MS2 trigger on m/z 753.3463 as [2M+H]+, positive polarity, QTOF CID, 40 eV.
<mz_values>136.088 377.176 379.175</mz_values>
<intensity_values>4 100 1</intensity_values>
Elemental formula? C17H24N6O2S
Peak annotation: 136.088 C7H10N3+
Unsaturation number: 9
What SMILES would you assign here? Cn1c(CNc2ccc(S(=O)(=O)N3CCCCC3)cn2)nnc1C1CC1
